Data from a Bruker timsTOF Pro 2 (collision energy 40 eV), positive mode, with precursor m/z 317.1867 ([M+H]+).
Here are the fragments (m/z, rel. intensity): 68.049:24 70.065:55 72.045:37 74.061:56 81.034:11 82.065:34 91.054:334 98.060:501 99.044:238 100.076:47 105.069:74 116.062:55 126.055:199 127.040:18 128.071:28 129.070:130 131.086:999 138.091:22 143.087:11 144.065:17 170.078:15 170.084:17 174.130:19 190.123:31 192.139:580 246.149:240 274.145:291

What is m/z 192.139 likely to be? C12H18NO+
What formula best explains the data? C18H24N2O3
Sum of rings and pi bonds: 8
Which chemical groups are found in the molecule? amide, lactam, benzene ring, morpholine
Name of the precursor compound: 1-methyl-4-[2-(2-phenylethyl)morpholine-4-carbonyl]pyrrolidin-2-one
Compound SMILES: CN1CC(C(=O)N2CCOC(CCc3ccccc3)C2)CC1=O
